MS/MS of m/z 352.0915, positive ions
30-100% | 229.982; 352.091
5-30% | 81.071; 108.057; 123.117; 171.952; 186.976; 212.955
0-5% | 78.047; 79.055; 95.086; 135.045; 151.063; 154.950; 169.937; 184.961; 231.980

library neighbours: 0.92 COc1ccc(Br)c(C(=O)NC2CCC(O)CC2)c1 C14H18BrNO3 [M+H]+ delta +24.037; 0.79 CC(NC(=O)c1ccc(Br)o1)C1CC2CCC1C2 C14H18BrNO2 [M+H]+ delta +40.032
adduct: [M+H]+
formula: C17H22BrNO2
precursor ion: C17H23BrNO2+
fragments: 229.982 C8H9BrNO2+, 186.976 C7H8BrO+, 171.952 C6H5BrO+, 108.057 C7H8O+, 81.071 C6H9+
smiles: COc1ccc(Br)c(C(=O)NC(C)C2CC3CCC2C3)c1
instrument: Bruker timsTOF Pro 2
collision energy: 20/40/60 eV combined
ccs: 174.2
